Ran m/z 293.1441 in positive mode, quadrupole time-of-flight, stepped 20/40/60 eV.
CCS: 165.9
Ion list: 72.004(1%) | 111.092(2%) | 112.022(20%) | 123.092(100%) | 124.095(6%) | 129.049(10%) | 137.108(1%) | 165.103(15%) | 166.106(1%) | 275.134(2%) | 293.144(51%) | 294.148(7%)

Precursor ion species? [M+H]+. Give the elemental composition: C14H20N4OS. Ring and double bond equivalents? 7. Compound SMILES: Cc1csc(CNC(=O)CCc2c(C)nn(C)c2C)n1.
